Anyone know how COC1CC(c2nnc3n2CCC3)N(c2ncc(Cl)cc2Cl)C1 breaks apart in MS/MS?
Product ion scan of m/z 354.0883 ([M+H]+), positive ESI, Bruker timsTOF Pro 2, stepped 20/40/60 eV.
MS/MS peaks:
| Mass | I(rel) (%) | ion |
| ----- | ----- | ----- |
| 212.999 | 100 | C9H7Cl2N2+ |
| 245.025 | 65 | C10H11Cl2N2O+ |
| 110.072 | 38 | C5H8N3+ |
| 354.089 | 30 | C15H18Cl2N5O+ |
| 178.030 | 25 |  |
| 142.053 | 17 | C9H6N2+ |
| 177.022 | 9 | C9H6ClN2+ |
| 185.988 | 9 | C8H6Cl2N+ |
| 151.019 | 8 |  |
| 179.025 | 6 |  |
| 145.956 | 4 | C5H2Cl2N+ |
| 150.011 | 3 |  |
| 186.985 | 3 |  |
CCS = 178.9
